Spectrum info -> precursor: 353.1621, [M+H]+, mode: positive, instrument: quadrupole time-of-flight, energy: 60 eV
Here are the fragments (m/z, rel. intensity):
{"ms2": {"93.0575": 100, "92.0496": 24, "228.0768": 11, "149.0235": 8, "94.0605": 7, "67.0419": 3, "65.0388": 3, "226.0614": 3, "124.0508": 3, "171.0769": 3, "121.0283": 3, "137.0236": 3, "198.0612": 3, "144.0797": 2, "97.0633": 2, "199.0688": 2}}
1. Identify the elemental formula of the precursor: C19H21N4O3+
2. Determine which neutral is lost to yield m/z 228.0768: C7H11NO
3. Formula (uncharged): C19H20N4O3
4. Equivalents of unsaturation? 12
5. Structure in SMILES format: c1(OCC)cc(C(=O)Nc2ccn(C)n2)ccc1OCc1ccncc1
